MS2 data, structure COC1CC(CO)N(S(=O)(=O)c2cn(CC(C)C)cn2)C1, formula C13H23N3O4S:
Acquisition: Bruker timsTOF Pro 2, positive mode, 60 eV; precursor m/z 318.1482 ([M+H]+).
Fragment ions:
68.0504	29	C4H6N+
80.0497	100	C5H6N+
81.0580	20	C5H7N+
82.0655	59	C5H8N+
87.0013	27	C2H3N2S+
96.0814	11	C6H10N+
98.0609	43	C5H8NO+
100.0758	19	C5H10NO+
107.0609	12	C6H7N2+
114.9970	15	C3H3N2OS+
130.9918	74	C3H3N2O2S+
187.0537	18	C7H11N2O2S+
Collision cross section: 171.9
